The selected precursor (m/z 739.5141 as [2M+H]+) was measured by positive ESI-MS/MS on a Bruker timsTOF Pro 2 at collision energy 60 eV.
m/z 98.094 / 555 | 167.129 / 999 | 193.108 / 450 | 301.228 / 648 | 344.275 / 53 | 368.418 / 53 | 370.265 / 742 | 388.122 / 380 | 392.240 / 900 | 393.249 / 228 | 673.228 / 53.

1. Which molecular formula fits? C21H31N5O
2. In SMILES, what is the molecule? CCc1ccc(C(C)(C)CNC(=O)N2CCCC(Cn3ccnn3)C2)cc1
